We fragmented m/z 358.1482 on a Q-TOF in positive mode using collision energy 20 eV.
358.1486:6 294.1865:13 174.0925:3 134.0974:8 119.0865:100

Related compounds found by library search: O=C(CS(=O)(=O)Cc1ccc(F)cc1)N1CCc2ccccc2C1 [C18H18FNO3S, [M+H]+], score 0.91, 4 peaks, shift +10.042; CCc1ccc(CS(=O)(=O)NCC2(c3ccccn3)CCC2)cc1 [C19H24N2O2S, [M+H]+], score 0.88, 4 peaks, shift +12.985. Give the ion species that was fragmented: [M+H]+. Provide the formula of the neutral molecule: C20H23NO3S. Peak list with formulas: 174.0925 C11H12NO+, 134.0974 C9H12N+, 119.0865 C9H11+. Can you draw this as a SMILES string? Cc1ccc(C)c(CS(=O)(=O)CC(=O)N2CCc3ccccc3C2)c1.
